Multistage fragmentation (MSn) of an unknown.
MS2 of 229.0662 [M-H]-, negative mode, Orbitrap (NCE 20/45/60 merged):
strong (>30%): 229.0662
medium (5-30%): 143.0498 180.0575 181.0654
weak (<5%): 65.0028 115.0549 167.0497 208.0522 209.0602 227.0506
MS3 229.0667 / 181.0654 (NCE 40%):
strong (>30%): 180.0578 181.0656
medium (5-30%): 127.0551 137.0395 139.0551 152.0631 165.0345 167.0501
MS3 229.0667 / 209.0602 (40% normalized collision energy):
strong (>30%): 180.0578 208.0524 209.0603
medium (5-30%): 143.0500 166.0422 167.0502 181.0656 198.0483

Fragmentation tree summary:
C14H10FO2-, minus CHFO gives C13H9O-
C14H10FO2-, minus FH gives C14H9O2-
Based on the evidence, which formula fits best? C14H11FO2. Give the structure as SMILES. Oc1ccc(C=Cc2cc(O)cc(F)c2)cc1.
